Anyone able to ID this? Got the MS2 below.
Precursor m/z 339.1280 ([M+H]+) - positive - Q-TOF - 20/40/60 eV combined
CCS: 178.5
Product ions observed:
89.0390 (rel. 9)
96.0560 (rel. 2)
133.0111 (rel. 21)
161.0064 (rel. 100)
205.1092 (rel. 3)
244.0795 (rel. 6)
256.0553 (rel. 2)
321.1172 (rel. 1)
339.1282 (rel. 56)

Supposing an [M+H]+ ion, M works out to 339.1280 - 1.0073 = 338.1207 Da.
There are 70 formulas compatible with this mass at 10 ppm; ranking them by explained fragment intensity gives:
C12H17F3N4O4 +1.6 ppm, 100%
C18H18N4OS +1.7 ppm, 100%
C10H14N10O4 +2.3 ppm, 100%
C14H18N4O6 -5.7 ppm, 100%
Candidates C18H18N4OS and C10H14N10O4 explain the spectrum equally; C18H18N4OS is correct (+1.7 ppm, RDBE 12).
Assigned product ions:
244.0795 C14H14NOS+, loss of C4H5N3
205.1092 C10H13N4O+, loss of C8H6S
161.0064 C9H5OS+, loss of C9H14N4
133.0111 C8H5S+, loss of C10H14N4O
This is N-[1-(1-benzothiophene-2-carbonyl)piperidin-4-yl]pyridazin-3-amine (C18H18N4OS): O=C(c1cc2ccccc2s1)N1CCC(Nc2cccnn2)CC1
